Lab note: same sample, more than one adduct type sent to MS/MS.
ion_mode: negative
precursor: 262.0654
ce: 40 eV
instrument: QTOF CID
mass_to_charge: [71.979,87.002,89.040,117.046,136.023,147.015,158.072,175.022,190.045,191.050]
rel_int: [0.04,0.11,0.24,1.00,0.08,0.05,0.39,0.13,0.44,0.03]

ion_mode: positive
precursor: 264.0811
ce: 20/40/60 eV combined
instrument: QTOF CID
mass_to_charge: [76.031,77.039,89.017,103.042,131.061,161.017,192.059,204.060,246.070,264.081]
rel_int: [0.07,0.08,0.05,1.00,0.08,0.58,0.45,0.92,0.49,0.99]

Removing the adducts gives 263.0727 from 262.0654 as [M-H]-, 263.0738 from 264.0811 as [M+H]+.
Question: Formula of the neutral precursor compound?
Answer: C12H13N3O2S
Question: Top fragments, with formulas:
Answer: from the [M-H]- precursor, 190.045 C9H8N3S-; 87.002 C2H3N2S-
Question: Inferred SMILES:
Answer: O=C(O)CCN(C)c1nnc(-c2ccccc2)s1
